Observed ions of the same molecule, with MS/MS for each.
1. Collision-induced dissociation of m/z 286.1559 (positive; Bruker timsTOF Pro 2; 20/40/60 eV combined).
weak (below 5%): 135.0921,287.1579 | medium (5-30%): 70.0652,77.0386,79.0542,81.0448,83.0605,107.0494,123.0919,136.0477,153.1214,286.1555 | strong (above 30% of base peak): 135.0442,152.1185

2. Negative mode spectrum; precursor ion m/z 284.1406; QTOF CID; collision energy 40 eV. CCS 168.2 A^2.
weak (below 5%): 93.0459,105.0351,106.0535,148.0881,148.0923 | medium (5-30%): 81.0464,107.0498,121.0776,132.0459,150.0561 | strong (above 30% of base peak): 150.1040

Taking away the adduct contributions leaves 285.1486 from 286.1559 as [M+H]+; 285.1479 from 284.1406 as [M-H]-.
Q: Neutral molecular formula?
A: C16H19N3O2
Q: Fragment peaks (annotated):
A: from the [M-H]- precursor, 150.1040 C8H12N3-; 150.0561 C8H8NO2-; 132.0459 C8H6NO-; 121.0776 C7H9N2-; 81.0464 C4H5N2-
Q: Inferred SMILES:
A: Cc1ccc(C(=O)N2CCCC(c3ccn[nH]3)C2)c(O)c1
